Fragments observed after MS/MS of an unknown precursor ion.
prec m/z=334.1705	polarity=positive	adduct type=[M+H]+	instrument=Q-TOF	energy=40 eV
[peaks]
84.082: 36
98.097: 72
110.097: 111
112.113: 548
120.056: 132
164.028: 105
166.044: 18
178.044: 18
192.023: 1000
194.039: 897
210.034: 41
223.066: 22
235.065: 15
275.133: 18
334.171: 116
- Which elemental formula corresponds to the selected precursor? C16H24N5OS+
- Seeing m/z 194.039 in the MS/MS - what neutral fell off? C8H16N2
- Class-specific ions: 84.082 = tetrahydropyridinium (piperidine type)
- What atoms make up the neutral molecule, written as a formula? C16H23N5OS
- Molecular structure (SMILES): c1c(-c2nc(C(=O)N(C)CC3CCCN(C)C3)cs2)cnn1C
